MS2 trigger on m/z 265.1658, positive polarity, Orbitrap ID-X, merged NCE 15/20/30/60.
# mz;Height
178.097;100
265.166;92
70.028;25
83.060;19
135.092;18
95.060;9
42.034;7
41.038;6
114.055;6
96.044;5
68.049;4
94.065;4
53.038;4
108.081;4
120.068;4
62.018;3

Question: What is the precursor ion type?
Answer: [M+H]+
Question: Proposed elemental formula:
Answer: C13H20N4O2
Question: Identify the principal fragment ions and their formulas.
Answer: 178.097 C9H12N3O+; 83.060 C4H7N2+; 70.028 C3H4NO+
Question: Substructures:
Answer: urea, morpholine, pyrrolidine, pyrazole
Question: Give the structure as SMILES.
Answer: Cc1cnn(C2CCN(C(=O)N3CCOCC3)C2)c1
